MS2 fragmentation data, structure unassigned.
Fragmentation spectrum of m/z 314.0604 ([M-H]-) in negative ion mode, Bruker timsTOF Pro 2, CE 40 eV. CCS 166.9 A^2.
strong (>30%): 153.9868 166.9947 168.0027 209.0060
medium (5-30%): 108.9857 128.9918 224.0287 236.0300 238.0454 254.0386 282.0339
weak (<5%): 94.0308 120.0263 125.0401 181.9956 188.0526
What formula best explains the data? C14H15ClFNO4
Deduced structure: COC(=O)C(NC(=O)C1CCOC1)c1ccc(Cl)c(F)c1
